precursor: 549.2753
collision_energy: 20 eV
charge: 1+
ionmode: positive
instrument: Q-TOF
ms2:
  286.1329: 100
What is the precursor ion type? [2M+Na]+. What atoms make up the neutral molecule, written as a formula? C14H18FN3O. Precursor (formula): C28H36F2N6NaO2+. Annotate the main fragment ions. 286.1329 C14H18FN3NaO+.
